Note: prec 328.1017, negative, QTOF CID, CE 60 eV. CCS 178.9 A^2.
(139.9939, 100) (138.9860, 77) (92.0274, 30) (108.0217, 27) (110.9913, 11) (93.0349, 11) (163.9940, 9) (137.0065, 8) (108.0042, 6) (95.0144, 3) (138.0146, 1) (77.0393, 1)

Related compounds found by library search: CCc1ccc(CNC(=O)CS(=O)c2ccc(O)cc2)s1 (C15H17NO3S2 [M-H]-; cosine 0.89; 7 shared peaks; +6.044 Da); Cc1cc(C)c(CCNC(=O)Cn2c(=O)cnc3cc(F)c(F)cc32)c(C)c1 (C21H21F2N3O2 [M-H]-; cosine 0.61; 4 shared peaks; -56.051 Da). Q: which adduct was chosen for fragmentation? [M-H]-. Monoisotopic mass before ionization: 329.1086. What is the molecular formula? C18H19NO3S. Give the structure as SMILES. c1(C2(NC(=O)CS(=O)c3ccc(O)cc3)CCC2)ccccc1. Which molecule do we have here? 2-(4-hydroxybenzenesulfinyl)-N-(1-phenylcyclobutyl)acetamide.
